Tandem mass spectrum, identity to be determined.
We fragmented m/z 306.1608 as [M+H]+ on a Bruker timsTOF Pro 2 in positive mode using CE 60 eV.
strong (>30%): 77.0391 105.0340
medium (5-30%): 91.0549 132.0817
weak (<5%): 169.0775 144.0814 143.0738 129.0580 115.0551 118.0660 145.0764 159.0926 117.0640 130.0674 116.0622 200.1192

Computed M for [M+H]+: 306.1608 - 1.0073 = 305.1535
22 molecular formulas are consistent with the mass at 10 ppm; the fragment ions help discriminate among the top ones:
C16H20FN3O2 -1.4 ppm, 99%
C19H19N3O +2.3 ppm, 97%
C9H17F2N9O +3.6 ppm, 98%
Rather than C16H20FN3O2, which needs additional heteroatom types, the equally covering C19H19N3O is selected (+2.3 ppm, RDBE 12).
Fragment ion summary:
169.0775 C11H9N2+, loss of C8H11NO
105.0340 C7H5O+, loss of C12H15N3; benzoyl
91.0549 C7H7+, loss of C12H13N3O
77.0391 C6H5+, loss of C13H15N3O; phenyl
Fragment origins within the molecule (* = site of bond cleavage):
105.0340 *C(=O)c1ccccc1
91.0549 *c1ccc(C)cc1
77.0391 *c1ccccc1
Best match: Cc1ccc(-n2nc(C)c(NC(=O)c3ccccc3)c2C)cc1 [C19H19N3O]
